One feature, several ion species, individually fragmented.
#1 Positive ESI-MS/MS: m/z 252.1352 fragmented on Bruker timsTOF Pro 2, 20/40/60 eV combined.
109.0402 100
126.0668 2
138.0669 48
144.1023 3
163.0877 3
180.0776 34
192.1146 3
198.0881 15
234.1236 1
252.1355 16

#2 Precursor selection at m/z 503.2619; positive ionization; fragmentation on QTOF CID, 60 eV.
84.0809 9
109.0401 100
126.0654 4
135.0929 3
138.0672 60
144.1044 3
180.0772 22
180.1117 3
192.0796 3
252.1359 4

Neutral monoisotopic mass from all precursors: 251.1279 from 252.1352 as [M+H]+; 251.1273 from 503.2619 as [2M+H]+.
Q: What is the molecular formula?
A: C12H17N3O3
Q: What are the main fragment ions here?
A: from the [2M+H]+ precursor, 252.1359 C12H18N3O3+, 144.1044 C7H14NO2+, 138.0672 C6H8N3O+, 109.0401 C5H5N2O+, 84.0809 C5H10N+
Q: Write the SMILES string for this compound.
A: Cc1cc(C(=O)N(CCC(=O)O)CC2CC2)n[nH]1
